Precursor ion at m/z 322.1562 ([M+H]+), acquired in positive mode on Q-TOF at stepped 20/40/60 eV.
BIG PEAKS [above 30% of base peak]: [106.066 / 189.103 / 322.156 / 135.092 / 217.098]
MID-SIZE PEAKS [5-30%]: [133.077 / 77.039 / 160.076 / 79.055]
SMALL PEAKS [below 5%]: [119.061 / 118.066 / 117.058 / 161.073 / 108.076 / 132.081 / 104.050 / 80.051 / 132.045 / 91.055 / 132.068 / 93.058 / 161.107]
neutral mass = 321.1477
formula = C19H19N3O2
groups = amide, lactam, benzene ring, pyridine
smiles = O=C1CC(C(=O)N2CCCc3ncccc32)CN1c1ccccc1
